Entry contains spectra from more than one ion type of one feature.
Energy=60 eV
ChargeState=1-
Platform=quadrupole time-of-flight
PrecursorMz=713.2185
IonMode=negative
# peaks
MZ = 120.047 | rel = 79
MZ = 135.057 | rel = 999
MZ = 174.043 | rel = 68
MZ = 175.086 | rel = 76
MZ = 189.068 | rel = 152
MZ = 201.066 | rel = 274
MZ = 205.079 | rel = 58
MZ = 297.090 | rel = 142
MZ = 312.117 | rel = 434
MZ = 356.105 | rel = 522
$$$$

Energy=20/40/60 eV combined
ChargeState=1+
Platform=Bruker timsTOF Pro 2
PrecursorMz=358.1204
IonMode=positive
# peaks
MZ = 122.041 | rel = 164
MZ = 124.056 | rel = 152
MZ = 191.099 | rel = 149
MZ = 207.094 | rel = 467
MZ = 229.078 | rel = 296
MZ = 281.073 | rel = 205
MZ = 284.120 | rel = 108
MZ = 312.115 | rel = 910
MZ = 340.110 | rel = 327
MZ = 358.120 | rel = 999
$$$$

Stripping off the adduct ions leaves 357.1129 from 713.2185 as [2M-H]-; 357.1131 from 358.1204 as [M+H]+.
Formula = C18H16FN3O4
Fragments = from the [M+H]+ precursor, 340.110 C18H15FN3O3+; 312.115 C17H15FN3O2+; 281.073 C16H10FN2O2+; 207.094 C11H12FN2O+; 122.041 C7H5FN+
Smiles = CN(C(=O)c1ccc(C(=O)O)nc1)C1CCN(c2ccccc2F)C1=O
